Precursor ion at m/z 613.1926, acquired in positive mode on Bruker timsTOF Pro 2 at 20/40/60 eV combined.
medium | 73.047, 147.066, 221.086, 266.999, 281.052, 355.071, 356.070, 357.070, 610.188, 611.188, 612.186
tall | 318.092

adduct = [2M+Na]+
neutral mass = 295.1020
formula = C15H15F2NO3
rdbe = 8
smiles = OC(=O)C1CC1C(=O)NC(c1cc(F)ccc1F)C1CC1
